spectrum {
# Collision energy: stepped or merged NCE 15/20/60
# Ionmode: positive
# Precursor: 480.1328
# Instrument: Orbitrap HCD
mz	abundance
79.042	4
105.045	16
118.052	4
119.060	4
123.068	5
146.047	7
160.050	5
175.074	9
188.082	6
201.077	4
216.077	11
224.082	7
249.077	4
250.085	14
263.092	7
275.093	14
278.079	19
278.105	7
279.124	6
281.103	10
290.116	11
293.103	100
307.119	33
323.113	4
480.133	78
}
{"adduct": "[M+H]+", "formula": "C23H21N5O5S", "precursor_ion": "C23H22N5O5S+", "fragments": "307.119 C17H15N4O2+; 293.103 C16H13N4O2+; 281.103 C15H13N4O2+; 275.093 C16H11N4O+; 263.092 C15H11N4O+; 216.077 C11H10N3O2+; 188.082 C10H10N3O+; 175.074 C9H9N3O+", "groups": "methoxy; sulfonamide; benzene ring; pyridine; pyrimidine", "name": "Avosentan", "smiles": "COc1ccccc1Oc1c(NS(=O)(=O)c2ccc(C)cn2)nc(-c2ccncc2)nc1OC"}
